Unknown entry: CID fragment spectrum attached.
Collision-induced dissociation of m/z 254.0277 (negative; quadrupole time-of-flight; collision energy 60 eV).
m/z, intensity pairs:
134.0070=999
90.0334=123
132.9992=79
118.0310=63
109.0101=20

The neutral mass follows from [M-H]- as 254.0277 + 1.0073 = 255.0350 Da.
Candidates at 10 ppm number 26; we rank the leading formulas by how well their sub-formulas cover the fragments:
C14H9NO2S -1.7 ppm, 100%
C9H10ClN5S +1.7 ppm, 100%
C8H8F3NO5 -1.9 ppm, 100%
C11H7F2NO4 +2.6 ppm, 100%
C7H9N7S2 -4.3 ppm, 100%
The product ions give C14H9NO2S and C7H9N7S2 the same support; formula: C14H9NO2S (-1.7 ppm, RDBE 11).
Product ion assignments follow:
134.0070 C7H4NS-, loss of C7H4O2
132.9992 C7H3NS-, loss of C7H5O2
Cleavage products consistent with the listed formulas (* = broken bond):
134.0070 *Sc1ccccc1C#N
132.9992 *Sc1ccccc1C#N
Structure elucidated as N#Cc1ccccc1Sc1ccccc1C(=O)O; its formula is C14H9NO2S.
